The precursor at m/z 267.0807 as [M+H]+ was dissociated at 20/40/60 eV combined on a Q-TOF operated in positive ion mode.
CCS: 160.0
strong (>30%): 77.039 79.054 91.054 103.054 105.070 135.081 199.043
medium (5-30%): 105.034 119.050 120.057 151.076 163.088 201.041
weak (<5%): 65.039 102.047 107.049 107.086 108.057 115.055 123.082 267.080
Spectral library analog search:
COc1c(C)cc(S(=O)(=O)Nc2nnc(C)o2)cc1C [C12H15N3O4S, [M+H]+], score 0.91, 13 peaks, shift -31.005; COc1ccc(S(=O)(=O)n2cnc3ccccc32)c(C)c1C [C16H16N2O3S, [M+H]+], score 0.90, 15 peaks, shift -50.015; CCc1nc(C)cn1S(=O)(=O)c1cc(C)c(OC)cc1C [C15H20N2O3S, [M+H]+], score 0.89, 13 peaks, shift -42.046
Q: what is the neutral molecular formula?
C12H14N2O3S
Mass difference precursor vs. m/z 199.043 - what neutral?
C3H4N2
Candidate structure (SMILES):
c1(S(=O)(=O)n2ccnc2)ccc(OC)c(CC)c1
